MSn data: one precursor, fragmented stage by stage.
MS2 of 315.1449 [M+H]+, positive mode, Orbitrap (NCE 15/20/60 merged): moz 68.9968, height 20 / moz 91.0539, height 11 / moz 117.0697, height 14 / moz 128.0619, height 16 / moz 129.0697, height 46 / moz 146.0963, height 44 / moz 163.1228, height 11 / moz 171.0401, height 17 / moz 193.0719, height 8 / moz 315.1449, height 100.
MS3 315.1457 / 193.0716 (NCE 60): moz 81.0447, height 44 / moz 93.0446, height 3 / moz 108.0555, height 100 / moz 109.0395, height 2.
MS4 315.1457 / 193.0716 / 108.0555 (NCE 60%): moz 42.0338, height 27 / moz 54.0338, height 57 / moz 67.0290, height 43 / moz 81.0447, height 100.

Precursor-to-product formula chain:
C16H19N4O3+, minus C8H10O gives C8H9N4O2+
Formula	C16H18N4O3
Smiles	Cn1c(=O)[nH]cc(C(=O)N2CC(N)C(c3ccccc3)C2)c1=O
Name	5-[(3S,4R)-3-amino-4-phenylpyrrolidine-1-carbonyl]-3-methyl-1,2,3,4-tetrahydropyrimidine-2,4-dione
